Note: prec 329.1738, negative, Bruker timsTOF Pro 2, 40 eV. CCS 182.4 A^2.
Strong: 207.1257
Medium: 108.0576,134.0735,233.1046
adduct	[M-H]-
neutral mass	330.1804
precursor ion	C16H21N6O2-
fragments	233.1046 C11H13N4O2-, 207.1257 C10H15N4O-, 134.0735 C7H8N3-, 108.0576 C5H6N3-
formula	C16H22N6O2
rdbe	9
groups	amide, aniline nitrogen, imidazole, pyrimidine
smiles	Cc1nccc(NC2COCCC2NC(=O)Cn2cncc2C)n1
